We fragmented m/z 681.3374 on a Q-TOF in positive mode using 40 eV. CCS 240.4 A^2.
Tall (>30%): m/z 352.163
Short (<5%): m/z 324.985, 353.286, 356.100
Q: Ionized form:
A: [2M+Na]+
Q: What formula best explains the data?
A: C18H23N3O3
Q: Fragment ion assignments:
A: 352.163 C18H23N3NaO3+
